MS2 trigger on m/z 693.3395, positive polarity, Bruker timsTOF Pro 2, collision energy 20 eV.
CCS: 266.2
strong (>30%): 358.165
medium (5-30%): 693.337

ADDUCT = [2M+Na]+
NEUTRAL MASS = 335.1746
FORMULA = C19H21N5O
